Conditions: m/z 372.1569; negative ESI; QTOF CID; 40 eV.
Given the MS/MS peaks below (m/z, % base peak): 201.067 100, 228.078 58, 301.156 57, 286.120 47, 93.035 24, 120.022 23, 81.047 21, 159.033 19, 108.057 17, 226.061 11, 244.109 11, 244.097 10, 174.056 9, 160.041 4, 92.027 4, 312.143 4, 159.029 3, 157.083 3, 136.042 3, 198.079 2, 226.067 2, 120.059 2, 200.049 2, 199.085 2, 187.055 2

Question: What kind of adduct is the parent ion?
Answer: [M-H]-
Question: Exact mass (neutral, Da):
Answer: 373.1638
Question: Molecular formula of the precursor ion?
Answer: C19H22N3O5-
Question: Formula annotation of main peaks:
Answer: 286.120 C15H16N3O3-; 228.078 C12H10N3O2-; 159.033 C9H5NO2-; 108.057 C5H6N3-; 93.035 C6H5O-
Question: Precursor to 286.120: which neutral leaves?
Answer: C4H6O2
Question: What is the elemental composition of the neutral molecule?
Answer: C19H23N3O5
Question: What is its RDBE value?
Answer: 10
Question: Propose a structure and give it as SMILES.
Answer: CC(C)(C(=O)O)n1cc(NC(=O)c2ccc(OC3CCOCC3)cc2)cn1
Question: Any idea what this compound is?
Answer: 2-methyl-2-{4-[4-(oxan-4-yloxy)benzamido]-1H-pyrazol-1-yl}propanoic acid
